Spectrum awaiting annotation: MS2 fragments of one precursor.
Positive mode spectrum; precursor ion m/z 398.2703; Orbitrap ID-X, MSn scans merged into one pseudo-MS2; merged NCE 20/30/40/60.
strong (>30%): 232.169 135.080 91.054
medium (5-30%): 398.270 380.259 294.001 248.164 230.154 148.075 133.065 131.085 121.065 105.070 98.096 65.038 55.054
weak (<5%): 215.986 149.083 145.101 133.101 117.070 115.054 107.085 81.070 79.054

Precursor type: [M+H-H2O]+. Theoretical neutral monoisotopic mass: 415.2723. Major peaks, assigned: 232.169 C15H22NO+; 230.154 C15H20NO+; 135.080 C9H11O+; 91.054 C7H7+; 65.038 C5H5+. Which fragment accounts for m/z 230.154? C15H20NO+. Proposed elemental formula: C25H37NO4. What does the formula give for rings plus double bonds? 8. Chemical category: Benzene and substituted derivatives / Benzyl alcohols. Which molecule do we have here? salmeterol. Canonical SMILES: OCc1cc(C(O)CNCCCCCCOCCCCc2ccccc2)ccc1O.
